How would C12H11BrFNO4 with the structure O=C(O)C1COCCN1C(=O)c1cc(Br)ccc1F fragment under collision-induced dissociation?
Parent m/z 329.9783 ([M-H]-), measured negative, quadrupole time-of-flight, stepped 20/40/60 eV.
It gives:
MZ|Abundance
78.9186|100
170.9452|3
172.9407|75
216.9302|29
221.9556|19
235.9711|31
265.9819|21
329.9784|9
Ion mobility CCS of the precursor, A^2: 163.4
